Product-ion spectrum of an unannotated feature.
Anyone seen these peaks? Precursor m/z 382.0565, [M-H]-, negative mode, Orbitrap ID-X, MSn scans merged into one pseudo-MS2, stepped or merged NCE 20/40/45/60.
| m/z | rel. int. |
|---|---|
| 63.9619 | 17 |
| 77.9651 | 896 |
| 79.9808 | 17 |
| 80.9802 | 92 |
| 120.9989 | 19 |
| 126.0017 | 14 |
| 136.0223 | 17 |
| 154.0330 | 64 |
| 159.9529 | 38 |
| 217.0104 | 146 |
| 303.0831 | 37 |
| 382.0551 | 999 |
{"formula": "C12H21N3O5S3", "class": "Thienothiazines", "smiles": "CCNC1CN(CCCOC)S(=O)(=O)c2sc(S(N)(=O)=O)cc21", "name": "Brinzolamide"}
